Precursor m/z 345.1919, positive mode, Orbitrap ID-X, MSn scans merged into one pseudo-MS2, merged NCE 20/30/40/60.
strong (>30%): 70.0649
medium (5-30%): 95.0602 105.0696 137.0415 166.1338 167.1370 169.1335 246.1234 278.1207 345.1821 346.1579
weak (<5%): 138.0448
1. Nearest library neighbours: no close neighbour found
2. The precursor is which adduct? [M+H]+
3. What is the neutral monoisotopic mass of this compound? 344.1848
4. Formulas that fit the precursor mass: C18H24N4O3 (-0.6 ppm), C13H27F3N4OS (-3.3 ppm), C18H27ClF2N2 (+4.5 ppm); 22 CHNOPSFCl formulas within 5 ppm
5. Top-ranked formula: C18H24N4O3
6. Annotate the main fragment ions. 246.1234 C13H16N3O2+; 169.1335 C9H17N2O+; 70.0649 C4H8N+
7. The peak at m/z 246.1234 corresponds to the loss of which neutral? C5H9NO
8. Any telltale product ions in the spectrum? 70.0649 = pyrrolinium (proline/pyrrolidine immonium)
9. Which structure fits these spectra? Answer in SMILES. COc1ccccc1-c1noc(C2CCCN2C(=O)NCC(C)C)n1
